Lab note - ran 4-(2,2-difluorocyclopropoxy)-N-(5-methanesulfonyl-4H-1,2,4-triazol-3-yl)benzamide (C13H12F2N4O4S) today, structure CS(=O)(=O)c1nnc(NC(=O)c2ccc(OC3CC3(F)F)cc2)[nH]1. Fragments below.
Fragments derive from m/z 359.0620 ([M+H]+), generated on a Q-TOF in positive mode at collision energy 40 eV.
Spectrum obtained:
mass/charge | Abundance
---: | ---:
121.029 | 100
77.021 | 54
197.042 | 43
93.034 | 4
